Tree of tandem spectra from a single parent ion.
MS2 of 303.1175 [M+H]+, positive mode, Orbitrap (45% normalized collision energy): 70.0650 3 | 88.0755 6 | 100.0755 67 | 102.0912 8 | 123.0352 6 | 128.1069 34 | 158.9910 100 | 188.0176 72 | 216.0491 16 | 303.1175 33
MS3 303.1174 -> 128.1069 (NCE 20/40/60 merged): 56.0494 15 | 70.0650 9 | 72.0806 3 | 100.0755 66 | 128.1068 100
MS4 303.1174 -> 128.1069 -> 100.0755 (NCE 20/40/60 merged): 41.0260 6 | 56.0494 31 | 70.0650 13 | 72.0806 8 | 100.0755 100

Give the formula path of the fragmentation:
C13H20FN2O3S+ -(C6H6FNO2S)-> C7H14NO+ -(C2H4)-> C5H10NO+
- What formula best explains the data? C13H19FN2O3S
- Write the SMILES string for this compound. O=S(=O)(NCCCN1CCOCC1)c1ccccc1F
